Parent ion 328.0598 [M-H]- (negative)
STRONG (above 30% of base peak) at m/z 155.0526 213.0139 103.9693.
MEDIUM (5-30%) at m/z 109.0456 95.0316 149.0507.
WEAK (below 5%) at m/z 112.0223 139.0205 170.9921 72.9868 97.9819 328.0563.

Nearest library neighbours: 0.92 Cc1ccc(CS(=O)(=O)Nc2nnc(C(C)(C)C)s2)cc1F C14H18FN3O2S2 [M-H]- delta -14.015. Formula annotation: C13H16FN3O2S2. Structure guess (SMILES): CC(C)(C)c1nnc(NS(=O)(=O)Cc2cccc(F)c2)s1. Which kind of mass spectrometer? Bruker timsTOF Pro 2. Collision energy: 40 eV. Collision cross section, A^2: 172.7.
